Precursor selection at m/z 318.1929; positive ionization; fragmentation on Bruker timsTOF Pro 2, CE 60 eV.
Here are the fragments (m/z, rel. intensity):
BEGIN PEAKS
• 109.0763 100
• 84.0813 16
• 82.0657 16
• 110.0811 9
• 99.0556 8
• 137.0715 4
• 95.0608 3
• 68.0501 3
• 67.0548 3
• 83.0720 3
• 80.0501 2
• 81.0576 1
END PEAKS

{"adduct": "[M+H]+", "formula": "C16H23N5O2", "smiles": "N(C(=O)Cc1cnn(C)c1C)C1CCCC1Oc1cnn(C)c1"}
